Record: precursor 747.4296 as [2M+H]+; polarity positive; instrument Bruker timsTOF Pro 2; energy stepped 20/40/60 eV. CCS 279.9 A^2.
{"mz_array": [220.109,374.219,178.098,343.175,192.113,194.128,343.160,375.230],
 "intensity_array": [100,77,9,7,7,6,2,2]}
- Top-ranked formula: C19H27N5O3
- Structure, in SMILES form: C1(C(=O)NC(C)Cc2c(C)noc2C)CCC(=O)N(C)C1c1cnn(C)c1
